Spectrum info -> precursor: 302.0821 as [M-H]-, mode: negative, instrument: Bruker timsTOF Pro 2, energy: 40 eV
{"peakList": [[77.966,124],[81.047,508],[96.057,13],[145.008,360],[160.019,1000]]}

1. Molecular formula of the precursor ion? C11H16N3O5S-
2. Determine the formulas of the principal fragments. 160.019 C4H6N3O2S-, 145.008 C4H5N2O2S-, 81.047 C4H5N2-
3. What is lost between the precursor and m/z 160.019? C7H10O3
4. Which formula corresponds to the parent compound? C11H17N3O5S
5. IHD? 5
6. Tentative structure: Cn1nccc1S(=O)(=O)NC(C(=O)O)C1CCOCC1
7. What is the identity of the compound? 2-(1-methyl-1H-pyrazole-5-sulfonamido)-2-(oxan-4-yl)acetic acid
